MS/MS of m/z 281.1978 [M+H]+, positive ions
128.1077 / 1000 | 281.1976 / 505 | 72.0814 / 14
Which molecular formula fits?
C14H24N4O2
Calc. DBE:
5
Which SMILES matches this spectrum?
CCCn1[nH]ccc1=NC(=O)CN1CCOCC(C)C1
Instrument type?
Bruker timsTOF Pro 2
CE:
20 eV
CCS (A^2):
170.3
